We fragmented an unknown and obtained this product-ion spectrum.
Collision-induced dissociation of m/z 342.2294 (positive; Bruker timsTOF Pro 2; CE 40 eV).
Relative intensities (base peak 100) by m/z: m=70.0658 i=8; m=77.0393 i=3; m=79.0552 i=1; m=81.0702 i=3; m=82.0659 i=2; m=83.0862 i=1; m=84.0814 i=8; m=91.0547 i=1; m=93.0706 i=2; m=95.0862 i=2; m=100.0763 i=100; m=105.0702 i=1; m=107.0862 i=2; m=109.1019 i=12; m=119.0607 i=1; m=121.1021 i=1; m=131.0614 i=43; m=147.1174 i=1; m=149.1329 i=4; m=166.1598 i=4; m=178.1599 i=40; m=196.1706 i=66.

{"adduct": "[M+H]+", "precursor_ion": "C19H28N5O+", "fragments": "196.1706 C12H22NO+, 178.1599 C12H20N+, 109.1019 C8H13+", "formula": "C19H27N5O", "smiles": "CC1(O)CCCCC1C1CCCN1Cc1nnnn1-c1ccccc1"}
